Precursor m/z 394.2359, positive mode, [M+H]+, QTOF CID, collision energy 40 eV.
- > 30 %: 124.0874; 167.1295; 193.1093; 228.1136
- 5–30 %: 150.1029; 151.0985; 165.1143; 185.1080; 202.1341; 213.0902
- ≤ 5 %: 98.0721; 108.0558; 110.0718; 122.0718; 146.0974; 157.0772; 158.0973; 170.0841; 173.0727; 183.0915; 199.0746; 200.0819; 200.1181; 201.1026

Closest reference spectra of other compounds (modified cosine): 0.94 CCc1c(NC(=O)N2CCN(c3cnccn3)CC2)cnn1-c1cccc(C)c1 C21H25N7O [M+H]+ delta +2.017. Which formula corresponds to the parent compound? C21H27N7O. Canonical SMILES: CCc1c(NC(=O)N2CCN(c3cc(C)[nH]n3)CC2)cnn1-c1cccc(C)c1.
